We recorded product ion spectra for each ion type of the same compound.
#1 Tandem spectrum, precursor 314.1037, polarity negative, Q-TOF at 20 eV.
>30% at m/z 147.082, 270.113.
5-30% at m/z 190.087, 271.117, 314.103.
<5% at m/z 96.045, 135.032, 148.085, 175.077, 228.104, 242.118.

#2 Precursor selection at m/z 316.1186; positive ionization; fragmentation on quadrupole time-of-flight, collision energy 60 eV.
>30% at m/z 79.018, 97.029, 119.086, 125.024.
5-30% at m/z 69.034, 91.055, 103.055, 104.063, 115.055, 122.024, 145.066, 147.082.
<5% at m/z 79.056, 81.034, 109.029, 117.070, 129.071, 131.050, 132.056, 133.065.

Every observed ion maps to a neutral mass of 315.1110 from 314.1037 as [M-H]-, 315.1113 from 316.1186 as [M+H]+.
{"formula": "C17H17NO5", "fragments": "from the [M+H]+ precursor, 125.024 C6H5O3+; 119.086 C9H11+; 97.029 C5H5O2+; 91.055 C7H7+; 79.018 C5H3O+", "smiles": "Cc1cc2c(cc1C)OC(C(=O)NCc1ccc(C(=O)O)o1)C2"}
